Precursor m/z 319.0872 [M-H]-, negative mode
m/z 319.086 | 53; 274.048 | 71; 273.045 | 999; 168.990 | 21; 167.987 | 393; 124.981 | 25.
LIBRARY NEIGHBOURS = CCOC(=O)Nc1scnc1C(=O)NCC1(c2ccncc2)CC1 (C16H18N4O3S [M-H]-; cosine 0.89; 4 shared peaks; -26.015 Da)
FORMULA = C14H16N4O3S
GROUPS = amide; carbamate; pyridine; thiazole
SMILES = CCOC(=O)Nc1scnc1C(=O)NCCc1cccnc1
INSTRUMENT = Bruker timsTOF Pro 2
COLLISION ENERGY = 20 eV
CCS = 173.3
